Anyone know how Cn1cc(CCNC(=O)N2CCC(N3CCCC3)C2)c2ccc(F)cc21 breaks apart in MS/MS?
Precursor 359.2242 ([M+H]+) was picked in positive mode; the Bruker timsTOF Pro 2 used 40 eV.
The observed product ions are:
# +++ [>30%]
139.087 [C7H11N2O+]; 176.088 [C11H11FN+]; 167.118 [C9H15N2O+]
# ++ [5-30%]
113.108 [C6H13N2+]; 141.139 [C8H17N2+]; 124.113 [C8H14N+]; 70.065 [C4H8N+]; 82.065 [C5H8N+]
# + [<5%]
98.060 [C5H8NO+]; 161.064 [C10H8FN+]; 84.081 [C5H10N+]; 96.081 [C6H10N+]; 219.093 [C12H12FN2O+]; 72.081 [C4H10N+]; 112.112 [C7H14N+]
CCS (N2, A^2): 174.3
